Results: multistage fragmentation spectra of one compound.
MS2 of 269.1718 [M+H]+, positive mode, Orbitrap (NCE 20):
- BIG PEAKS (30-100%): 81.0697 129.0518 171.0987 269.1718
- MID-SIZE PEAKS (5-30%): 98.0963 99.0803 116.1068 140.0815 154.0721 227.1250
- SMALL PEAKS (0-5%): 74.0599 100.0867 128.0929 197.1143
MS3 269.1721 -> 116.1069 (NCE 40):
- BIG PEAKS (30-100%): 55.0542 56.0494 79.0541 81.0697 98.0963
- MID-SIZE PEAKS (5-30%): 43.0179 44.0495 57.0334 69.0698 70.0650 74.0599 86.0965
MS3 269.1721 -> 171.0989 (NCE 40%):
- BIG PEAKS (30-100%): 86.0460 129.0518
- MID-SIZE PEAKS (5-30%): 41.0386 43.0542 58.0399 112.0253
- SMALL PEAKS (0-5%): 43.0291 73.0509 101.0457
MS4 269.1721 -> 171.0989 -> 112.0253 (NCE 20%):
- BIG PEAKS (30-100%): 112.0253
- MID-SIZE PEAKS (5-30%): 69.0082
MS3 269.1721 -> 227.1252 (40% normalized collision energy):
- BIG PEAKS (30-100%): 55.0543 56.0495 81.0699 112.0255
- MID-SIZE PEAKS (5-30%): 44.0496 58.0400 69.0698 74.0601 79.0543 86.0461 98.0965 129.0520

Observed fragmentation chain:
C11H21N6O2+ -(C5H7N5O)-> C6H14NO+
C11H21N6O2+ -(C6H10O)-> C5H11N6O+ -(C3H9N)-> C2H2N5O+
C11H21N6O2+ -(C3H6)-> C8H15N6O2+
Q: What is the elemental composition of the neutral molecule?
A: C11H20N6O2
Q: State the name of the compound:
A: rac-3-[(2R,3S)-2-ethyloxolan-3-yl]-1-[2-(propan-2-yl)-2H-1,2,3,4-tetrazol-5-yl]urea
Q: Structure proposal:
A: CCC1OCCC1NC(=O)Nc1nnn(C(C)C)n1
